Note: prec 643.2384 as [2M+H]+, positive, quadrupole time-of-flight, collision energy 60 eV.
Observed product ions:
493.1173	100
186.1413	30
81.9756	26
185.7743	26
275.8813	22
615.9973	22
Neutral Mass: 321.1147
Formula: C15H19N3O3S
Rdbe: 8
Smiles: CCCc1cc(C(=O)N2CCOCC2c2ncon2)sc1C
Name: 4-(5-methyl-4-propylthiophene-2-carbonyl)-3-(1,2,4-oxadiazol-3-yl)morpholine
